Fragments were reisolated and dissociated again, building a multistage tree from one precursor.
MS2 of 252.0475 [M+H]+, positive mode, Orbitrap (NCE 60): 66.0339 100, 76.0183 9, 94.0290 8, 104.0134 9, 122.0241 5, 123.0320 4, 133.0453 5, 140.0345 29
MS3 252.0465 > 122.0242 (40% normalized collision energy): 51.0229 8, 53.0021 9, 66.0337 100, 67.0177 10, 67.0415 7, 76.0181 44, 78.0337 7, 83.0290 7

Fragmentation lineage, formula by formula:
C12H8F2NO3+ -(C6H4F2O)-> C6H4NO2+
Elemental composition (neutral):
C12H7F2NO3
Proposed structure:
O=C(O)c1ccnc(Oc2ccc(F)cc2F)c1
